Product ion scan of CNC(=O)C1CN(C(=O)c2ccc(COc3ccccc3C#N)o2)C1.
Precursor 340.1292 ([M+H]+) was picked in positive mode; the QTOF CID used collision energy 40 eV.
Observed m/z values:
medium, 5-30%: 226.050 222.100 193.098 191.058 179.059 170.061 137.048 116.071 86.061 80.026
strong, above 30% of base peak: 198.056 108.021
Ion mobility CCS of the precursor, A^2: 179.3
